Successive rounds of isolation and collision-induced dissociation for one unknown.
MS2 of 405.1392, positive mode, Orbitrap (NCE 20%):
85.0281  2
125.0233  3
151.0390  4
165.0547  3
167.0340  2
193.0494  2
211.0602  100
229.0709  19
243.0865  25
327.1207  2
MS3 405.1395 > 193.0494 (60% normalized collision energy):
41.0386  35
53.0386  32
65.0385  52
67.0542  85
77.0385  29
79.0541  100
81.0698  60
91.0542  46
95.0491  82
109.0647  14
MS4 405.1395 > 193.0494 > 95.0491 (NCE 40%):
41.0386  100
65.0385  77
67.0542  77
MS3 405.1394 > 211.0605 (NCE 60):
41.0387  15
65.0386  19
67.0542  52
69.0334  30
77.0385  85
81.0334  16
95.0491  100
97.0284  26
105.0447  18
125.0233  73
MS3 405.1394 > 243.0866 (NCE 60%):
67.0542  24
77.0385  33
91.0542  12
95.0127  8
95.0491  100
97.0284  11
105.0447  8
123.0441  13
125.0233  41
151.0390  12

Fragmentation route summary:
C17H25O11+ -(C7H16O7)-> C10H9O4+ -(C4H2O3)-> C6H7O+
C17H25O11+ -(C7H14O6)-> C10H11O5+
C17H25O11+ -(C6H10O5)-> C11H15O6+
{"adduct": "[M+H]+", "formula": "C17H24O11", "name": "Hastatoside", "smiles": "COC(=O)C1=COC(OC2OC(CO)C(O)C(O)C2O)C2C(C)CC(=O)C12O", "main_family": "Verbenaceae"}
